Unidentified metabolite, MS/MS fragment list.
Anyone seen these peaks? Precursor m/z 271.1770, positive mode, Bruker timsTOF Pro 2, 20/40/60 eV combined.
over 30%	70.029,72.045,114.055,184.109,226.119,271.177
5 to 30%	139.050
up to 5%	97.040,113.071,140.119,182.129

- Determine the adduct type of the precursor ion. [M+H]+
- Chemical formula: C12H22N4O3
- Contained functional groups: urea; piperazine; morpholine
- Enter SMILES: O=C(N1CCOCC1)N1CCN(C(=O)N(C)C)CC1
